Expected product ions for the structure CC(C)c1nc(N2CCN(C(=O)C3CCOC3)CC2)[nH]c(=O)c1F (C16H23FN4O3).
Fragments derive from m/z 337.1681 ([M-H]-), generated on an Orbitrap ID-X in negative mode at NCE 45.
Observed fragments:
{41.998, 115}|{84.045, 358}|{114.055, 999}|{170.073, 48}|{196.088, 769}|{222.104, 293}|{239.130, 130}|{337.167, 385}
